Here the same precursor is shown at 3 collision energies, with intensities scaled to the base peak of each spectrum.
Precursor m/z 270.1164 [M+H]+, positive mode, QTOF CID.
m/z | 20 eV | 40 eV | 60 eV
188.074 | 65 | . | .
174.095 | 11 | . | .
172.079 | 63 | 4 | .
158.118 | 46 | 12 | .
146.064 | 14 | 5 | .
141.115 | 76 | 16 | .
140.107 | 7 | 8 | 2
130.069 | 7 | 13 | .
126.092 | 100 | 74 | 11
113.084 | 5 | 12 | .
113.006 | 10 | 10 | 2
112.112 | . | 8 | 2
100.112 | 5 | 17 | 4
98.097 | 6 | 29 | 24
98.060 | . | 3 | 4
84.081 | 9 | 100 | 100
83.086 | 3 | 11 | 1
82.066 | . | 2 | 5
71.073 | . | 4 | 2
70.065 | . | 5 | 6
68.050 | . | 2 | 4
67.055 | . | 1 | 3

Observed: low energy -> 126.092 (C7H12NO+) base peak; high energy -> 84.081 (C5H10N+) base peak.
fragments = 188.074 C8H14NO2S+, 172.079 C8H14NOS+, 146.064 C6H12NOS+, 141.115 C8H15NO+, 130.069 C6H12NS+, 126.092 C7H12NO+, 113.084 C6H11NO+, 113.006 C5H5OS+
formula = C13H19NO3S
smiles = c1cc(S(=O)CC(=O)N2CCC(C)CC2)c(C)o1
